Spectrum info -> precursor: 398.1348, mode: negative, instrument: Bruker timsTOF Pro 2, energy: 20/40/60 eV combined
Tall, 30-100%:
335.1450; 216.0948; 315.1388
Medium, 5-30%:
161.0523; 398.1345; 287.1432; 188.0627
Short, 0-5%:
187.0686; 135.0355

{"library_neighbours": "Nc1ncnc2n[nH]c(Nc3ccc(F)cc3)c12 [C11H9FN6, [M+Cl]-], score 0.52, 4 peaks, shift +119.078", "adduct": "[M-H]-", "formula": "C21H22FN3O2S", "fragments": "335.1450 C20H18FN3O-, 216.0948 C12H11FN3-, 161.0523 C9H6FN2-", "rdbe": "12", "smiles": "O=C(c1cccc(CS(C)=O)c1)N1CCC(c2nc3c(F)cccc3[nH]2)CC1"}
